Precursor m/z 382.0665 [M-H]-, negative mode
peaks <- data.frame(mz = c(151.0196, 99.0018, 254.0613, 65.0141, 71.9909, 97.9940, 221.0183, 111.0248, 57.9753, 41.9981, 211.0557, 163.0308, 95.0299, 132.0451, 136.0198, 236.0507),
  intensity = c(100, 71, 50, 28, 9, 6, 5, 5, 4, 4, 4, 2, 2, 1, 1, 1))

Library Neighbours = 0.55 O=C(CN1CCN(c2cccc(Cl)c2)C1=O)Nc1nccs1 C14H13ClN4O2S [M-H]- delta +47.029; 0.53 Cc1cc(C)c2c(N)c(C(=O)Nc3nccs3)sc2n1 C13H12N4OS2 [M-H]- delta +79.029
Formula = C19H14FN3O3S
Diagnostic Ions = 41.9981 = cyanate
Groups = amide, lactam, phenol, benzene ring, thiazole, aryl fluoride
Smiles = O=C(Nc1nccs1)C(c1cc(F)ccc1O)N1Cc2ccccc2C1=O
Instrument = Orbitrap ID-X
Collision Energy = NCE 60
